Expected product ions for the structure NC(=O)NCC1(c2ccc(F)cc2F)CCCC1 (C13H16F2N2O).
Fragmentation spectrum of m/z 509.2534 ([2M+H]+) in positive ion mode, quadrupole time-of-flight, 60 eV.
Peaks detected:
# LARGE [30-100%]
127.0357
# MEDIUM [5-30%]
98.0968
# SMALL [0-5%]
81.0706 / 195.0985
Collision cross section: 217.3
